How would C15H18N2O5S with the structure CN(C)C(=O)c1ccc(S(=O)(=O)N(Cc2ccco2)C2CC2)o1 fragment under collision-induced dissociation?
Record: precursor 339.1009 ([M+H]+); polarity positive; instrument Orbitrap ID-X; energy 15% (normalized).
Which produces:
72.0443:3[C3H6NO+] 81.0334:28[C5H5O+] 152.0706:3 220.0275:9 271.0747:100[C11H15N2O4S+] 289.0855:3 339.1008:2[C15H19N2O5S+]
